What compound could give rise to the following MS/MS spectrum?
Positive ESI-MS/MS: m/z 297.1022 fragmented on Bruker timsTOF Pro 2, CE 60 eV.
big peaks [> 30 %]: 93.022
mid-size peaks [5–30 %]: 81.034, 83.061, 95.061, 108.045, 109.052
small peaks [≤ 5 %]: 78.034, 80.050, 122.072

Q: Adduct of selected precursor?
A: [M+H]+
Q: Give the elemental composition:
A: C12H16N4O3S
Q: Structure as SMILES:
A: COc1ccc(S(=O)(=O)NCCn2cc(C)cn2)cn1
